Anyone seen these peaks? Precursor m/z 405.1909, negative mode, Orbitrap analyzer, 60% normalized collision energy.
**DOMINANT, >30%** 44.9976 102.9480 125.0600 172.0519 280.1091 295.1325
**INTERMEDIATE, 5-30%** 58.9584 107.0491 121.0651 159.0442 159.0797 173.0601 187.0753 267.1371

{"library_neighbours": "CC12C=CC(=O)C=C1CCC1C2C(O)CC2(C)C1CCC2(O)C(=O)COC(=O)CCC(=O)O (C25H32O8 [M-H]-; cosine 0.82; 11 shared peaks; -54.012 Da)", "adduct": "[M+HCOO]-", "neutral_mass": "360.1937", "formula": "C21H28O5", "fragments": "295.1325 C19H19O3-; 280.1091 C18H16O3-; 187.0753 C12H11O2-; 172.0519 C11H8O2-; 125.0600 C7H9O2-", "class": "Hydroxysteroids", "groups": "ketone; alcohol; steroid-type tetracycle", "name": "prednisolone", "smiles": "CC12C=CC(=O)C=C1CCC1C2C(O)CC2(C)C1CCC2(O)C(=O)CO"}
